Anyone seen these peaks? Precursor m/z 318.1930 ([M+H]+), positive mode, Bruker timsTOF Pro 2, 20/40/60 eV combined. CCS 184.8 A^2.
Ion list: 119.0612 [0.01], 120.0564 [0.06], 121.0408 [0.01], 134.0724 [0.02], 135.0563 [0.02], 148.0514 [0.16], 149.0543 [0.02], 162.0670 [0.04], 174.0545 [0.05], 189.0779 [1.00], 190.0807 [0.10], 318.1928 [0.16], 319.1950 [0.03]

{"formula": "C16H23N5O2", "groups": "amide, morpholine, pyrazole", "smiles": "CC(C)C1CN(C(=O)c2cn(C)nc2-c2cnn(C)c2)CCO1"}
